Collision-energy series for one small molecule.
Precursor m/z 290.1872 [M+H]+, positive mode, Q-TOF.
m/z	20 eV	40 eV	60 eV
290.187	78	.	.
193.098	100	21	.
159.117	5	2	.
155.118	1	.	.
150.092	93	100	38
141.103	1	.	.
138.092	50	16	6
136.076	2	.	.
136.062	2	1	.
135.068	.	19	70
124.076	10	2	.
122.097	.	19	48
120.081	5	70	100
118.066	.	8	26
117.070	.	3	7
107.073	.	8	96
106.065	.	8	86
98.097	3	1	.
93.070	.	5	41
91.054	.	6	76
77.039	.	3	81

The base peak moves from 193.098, C10H13N2O2+, at the lowest energy to 120.081, C8H10N+, at the highest.
Question: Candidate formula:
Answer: C16H23N3O2
Question: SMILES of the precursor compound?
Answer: C=CCN(CC=C)C(=O)NCc1c(C)cc(C)nc1OC
Question: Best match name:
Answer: 1-[(2-methoxy-4,6-dimethylpyridin-3-yl)methyl]-3,3-bis(prop-2-en-1-yl)urea
